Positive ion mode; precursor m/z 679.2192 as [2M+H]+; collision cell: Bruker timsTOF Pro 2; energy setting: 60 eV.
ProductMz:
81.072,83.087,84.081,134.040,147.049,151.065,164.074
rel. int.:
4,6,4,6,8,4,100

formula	C15H18FN3O3S
fragments	134.040 C8H5FN+; 84.081 C5H10N+; 83.087 C6H11+; 81.072 C6H9+
groups	sulfone, nitrile, urea, benzene ring, aryl fluoride
smiles	CC1CCC(NC(=O)NCc2ccc(C#N)c(F)c2)CS1(=O)=O
name	1-[(4-cyano-3-fluorophenyl)methyl]-3-(6-methyl-1,1-dioxo-1lambda6-thian-3-yl)urea
